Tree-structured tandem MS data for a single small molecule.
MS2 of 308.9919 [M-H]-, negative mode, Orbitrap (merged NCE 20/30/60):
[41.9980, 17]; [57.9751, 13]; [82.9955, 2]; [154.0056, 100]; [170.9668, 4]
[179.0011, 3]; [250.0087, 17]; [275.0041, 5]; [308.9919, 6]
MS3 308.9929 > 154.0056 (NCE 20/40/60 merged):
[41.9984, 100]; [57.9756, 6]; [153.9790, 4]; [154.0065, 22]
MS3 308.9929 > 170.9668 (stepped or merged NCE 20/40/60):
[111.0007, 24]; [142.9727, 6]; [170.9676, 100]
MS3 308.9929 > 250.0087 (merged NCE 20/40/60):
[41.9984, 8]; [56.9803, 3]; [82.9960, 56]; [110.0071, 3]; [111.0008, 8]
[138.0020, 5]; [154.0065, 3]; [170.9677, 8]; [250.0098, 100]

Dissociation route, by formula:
C13H10ClN2OS2- -(C6H5NS2)-> C7H5ClNO-
C13H10ClN2OS2- -(CHNS)-> C12H9ClNOS-
Formula	C13H11ClN2OS2
Smiles	O=C(NC(=S)NCc1cccs1)c1ccc(Cl)cc1
